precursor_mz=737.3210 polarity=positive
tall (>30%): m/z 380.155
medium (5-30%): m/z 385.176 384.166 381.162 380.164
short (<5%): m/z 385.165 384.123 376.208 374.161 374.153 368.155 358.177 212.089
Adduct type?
[2M+Na]+
What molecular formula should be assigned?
C17H22F3N3O2
Enter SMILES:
CCC(C)CN(CC)C(=O)c1ccc2[nH]c(=O)n(CC(F)(F)F)c2c1
Instrument:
Bruker timsTOF Pro 2
Which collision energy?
40 eV
Collision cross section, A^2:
264.2
